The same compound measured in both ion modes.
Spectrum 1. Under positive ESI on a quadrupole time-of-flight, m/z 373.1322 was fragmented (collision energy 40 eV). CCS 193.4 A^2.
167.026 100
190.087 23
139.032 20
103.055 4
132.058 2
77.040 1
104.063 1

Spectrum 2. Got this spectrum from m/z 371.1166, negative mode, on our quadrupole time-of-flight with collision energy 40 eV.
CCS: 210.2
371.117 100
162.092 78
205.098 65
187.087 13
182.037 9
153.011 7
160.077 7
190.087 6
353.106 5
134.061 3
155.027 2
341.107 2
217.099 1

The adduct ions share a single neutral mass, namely 372.1249 from 373.1322 as [M+H]+; 372.1239 from 371.1166 as [M-H]-.
{"formula": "C20H21ClN2O3", "fragments": "from the [M+H]+ precursor, 190.087 C11H12NO2+; 167.026 C9H8ClO+; 139.032 C8H8Cl+; 103.055 C8H7+", "smiles": "O=C(NCc1cc(Cl)cc2c1OCC2)c1cc2c([nH]c1=O)CCCCC2"}
